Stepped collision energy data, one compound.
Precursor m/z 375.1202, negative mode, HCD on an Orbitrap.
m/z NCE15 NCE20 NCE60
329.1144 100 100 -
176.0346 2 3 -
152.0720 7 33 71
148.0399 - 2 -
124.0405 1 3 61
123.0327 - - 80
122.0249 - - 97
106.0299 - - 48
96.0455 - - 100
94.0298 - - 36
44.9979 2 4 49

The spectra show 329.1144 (C17H17N2O5-) as the strongest signal at low energy, with 96.0455 (C5H6NO-) taking its place at high energy.
1. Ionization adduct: [M+HCOO]-
2. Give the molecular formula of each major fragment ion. 329.1144 C17H17N2O5-; 152.0720 C8H10NO2-; 124.0405 C6H6NO2-; 123.0327 C6H5NO2-; 122.0249 C6H4NO2-; 106.0299 C6H4NO-; 96.0455 C5H6NO-; 94.0298 C5H4NO-
3. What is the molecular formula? C17H18N2O5
4. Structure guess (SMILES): CCOc1cn(C)c(C(=O)NCc2ccc3c(c2)OCO3)cc1=O
